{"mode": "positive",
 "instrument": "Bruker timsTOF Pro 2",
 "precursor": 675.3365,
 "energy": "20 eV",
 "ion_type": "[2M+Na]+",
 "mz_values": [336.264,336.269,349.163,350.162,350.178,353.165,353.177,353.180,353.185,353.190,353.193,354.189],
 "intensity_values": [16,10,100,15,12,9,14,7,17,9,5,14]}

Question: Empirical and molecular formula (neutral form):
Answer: C18H22N4O2
